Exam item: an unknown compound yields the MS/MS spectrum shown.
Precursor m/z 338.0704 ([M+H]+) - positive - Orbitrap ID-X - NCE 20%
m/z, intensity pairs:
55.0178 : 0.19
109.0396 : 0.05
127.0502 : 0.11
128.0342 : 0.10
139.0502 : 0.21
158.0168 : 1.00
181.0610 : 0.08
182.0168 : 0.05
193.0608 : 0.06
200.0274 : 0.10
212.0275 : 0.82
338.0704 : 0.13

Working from [M+H]+: M = 338.0704 - 1.0073 = 337.0631 Da.
5 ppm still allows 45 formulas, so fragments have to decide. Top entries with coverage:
C8H12F5N5O2S -0.2 ppm, 100%
C15H13ClFN3O3 +0.5 ppm, 100%
C10H10F3N5O5 -0.8 ppm, 100%
C13H9F2N5O4 +2.6 ppm, 100%
C15H13ClFN3O3 and C10H10F3N5O5 explain the fragments about equally well. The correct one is C15H13ClFN3O3 (+0.5 ppm, RDBE 10).
Reading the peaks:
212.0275 C10H8ClFNO+, loss of C5H6N2O2
200.0274 C9H8ClFNO+, loss of C6H6N2O2
193.0608 C9H9N2O3+, loss of C6H5ClFN
182.0168 C9H6ClFN+, loss of C6H8N2O3
181.0610 C8H9N2O3+, loss of C7H5ClFN
158.0168 C7H6ClFN+, loss of C8H8N2O3
139.0502 C6H7N2O2+, loss of C9H7ClFNO
127.0502 C5H7N2O2+, loss of C10H7ClFNO
55.0178 C3H3O+, loss of C12H11ClFN3O2
Confirmed: Cc1cc(C(=O)N2CC(C(=O)Nc3ccc(F)c(Cl)c3)C2)no1 (C15H13ClFN3O3).
